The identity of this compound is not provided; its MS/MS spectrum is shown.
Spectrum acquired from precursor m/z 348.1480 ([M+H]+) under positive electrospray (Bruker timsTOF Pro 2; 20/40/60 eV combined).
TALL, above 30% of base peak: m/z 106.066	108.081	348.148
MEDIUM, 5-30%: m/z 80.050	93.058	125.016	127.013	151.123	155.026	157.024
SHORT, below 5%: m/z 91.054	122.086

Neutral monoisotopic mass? 347.1401. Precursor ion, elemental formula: C18H23ClN3O2+. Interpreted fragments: 155.026 C8H8ClO+; 108.081 C7H10N+; 106.066 C7H8N+. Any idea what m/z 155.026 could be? C8H8ClO+. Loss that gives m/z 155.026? C10H15N3O. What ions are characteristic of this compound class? 125.016 = chlorobenzyl, 91.054 = benzyl/tropylium. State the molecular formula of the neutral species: C18H22ClN3O2. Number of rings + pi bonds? 9. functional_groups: methoxy; urea; benzene ring; pyridine; aryl chloride. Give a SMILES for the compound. CCN(C(=O)NCc1ccc(Cl)cc1OC)C(C)c1cccnc1.
